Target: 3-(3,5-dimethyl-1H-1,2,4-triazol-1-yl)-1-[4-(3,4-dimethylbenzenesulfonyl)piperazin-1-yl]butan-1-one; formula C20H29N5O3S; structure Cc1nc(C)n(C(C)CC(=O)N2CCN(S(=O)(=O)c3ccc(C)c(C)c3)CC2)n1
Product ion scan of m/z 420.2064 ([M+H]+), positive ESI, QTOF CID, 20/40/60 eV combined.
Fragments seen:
strong (>30%): 420.2086 [C20H30N5O3S+] 255.1175
medium (5-30%): 105.0703 [C8H9+] 98.0717 [C4H8N3+] 323.1437 [C16H23N2O3S+] 166.0982 [C8H12N3O+] 281.0981 169.0327 [C8H9O2S+] 85.0763 [C4H9N2+]
weak (<5%): 86.0838 [C4H10N2+]
CCS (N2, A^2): 195.0
